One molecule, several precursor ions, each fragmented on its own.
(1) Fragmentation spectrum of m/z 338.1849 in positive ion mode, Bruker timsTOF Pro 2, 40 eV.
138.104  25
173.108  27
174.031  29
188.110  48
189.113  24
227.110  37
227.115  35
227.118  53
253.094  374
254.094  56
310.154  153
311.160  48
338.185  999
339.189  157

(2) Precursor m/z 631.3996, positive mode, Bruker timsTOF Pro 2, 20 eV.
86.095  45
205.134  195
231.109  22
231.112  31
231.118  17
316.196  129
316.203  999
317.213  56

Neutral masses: 315.1957 from 338.1849 as [M+Na]+, 315.1962 from 631.3996 as [2M+H]+.
- Proposed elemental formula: C18H25N3O2
- Give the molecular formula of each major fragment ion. from the [M+Na]+ precursor, 253.094 C13H14N2NaO2+; 227.118 C14H15N2O+; 227.115 C12H16N2NaO+
- Proposed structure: O=C(NCC1CCC1)NC(CN1CCCC1=O)c1ccccc1
